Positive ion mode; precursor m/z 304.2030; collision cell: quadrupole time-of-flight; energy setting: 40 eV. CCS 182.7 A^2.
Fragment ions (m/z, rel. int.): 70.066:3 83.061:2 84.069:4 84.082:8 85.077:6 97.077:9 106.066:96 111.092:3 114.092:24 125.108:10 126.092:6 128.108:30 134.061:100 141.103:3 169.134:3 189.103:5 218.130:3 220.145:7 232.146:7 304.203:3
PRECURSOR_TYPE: [M+H]+
Neutral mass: 303.1947
Formula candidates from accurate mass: C17H25N3O2 (+3.5 ppm), C12H26ClN7 (+6.3 ppm), C14H29N3O2S (-7.7 ppm), C14H26F5N (-9.3 ppm); 12 CHNOPSFCl formulas within 10 ppm
Suggest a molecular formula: C17H25N3O2
Which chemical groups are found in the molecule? amide, tertiary amine, benzene ring, piperazine
Structural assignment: NC(=O)c1ccc(CN2CCN(C3CCOCC3)CC2)cc1
